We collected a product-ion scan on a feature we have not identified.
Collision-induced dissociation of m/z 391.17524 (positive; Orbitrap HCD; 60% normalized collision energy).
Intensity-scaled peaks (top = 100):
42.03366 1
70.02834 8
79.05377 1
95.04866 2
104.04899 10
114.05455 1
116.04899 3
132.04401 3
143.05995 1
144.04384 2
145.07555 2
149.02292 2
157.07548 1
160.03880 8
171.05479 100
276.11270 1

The [M+H]+ assignment implies a neutral mass of 391.17524 - 1.0073 = 390.1680 Da.
Candidate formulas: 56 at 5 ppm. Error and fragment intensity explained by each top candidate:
C16H23N8O2P -0.5 ppm, 99%
C15H19FN10O2 +0.8 ppm, 99%
C17H23ClN8O -1.0 ppm, 97%
C22H22N4O3 -3.1 ppm, 100%
C13H24FN8O3P -3.4 ppm, 100%
Parsimony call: C22H22N4O3 (-3.1 ppm, RDBE 14) beats C13H24FN8O3P, which covers the fragments equally but needs more heteroatom kinds.
Which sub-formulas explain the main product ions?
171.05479 C10H7N2O+, loss of C12H16N2O2
160.03880 C9H6NO2+, loss of C13H17N3O
104.04899 C7H6N+, loss of C15H17N3O3
70.02834 C3H4NO+, loss of C19H19N3O2
Solution: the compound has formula C22H22N4O3 and SMILES Cc1c(NC(=O)c2cnn(-c3ccccc3)c2)cccc1C(=O)N1CCOCC1.
